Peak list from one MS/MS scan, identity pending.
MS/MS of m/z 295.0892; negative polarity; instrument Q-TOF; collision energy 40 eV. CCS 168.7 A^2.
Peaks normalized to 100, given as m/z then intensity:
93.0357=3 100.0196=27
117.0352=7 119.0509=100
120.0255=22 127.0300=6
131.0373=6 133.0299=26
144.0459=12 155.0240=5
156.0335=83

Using [M-H]-, the arithmetic 295.0892 + 1.0073 gives 296.0965 Da for M.
Taking C17H13FN2O2 from the 40 candidates at 10 ppm (+1.3 ppm error, RDBE 12).
Peak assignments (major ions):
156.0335 C9H4N2O-, loss of C8H8FO
144.0459 C9H6NO-, loss of C8H6FNO
133.0299 C8H5O2-, loss of C9H7FN2
120.0255 C7H3FN-, loss of C10H9NO2
100.0196 C7H2N-, loss of C10H10FNO2
Cleaved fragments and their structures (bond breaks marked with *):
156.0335 *C(=O)NCc1ccc(C#N)cc1*
120.0255 *c1ccc(C#N)cc1F
100.0196 *c1ccc(C#N)cc1*
Formula C17H13FN2O2 - structure N#Cc1ccc(CNC(=O)C2COc3ccccc32)c(F)c1.
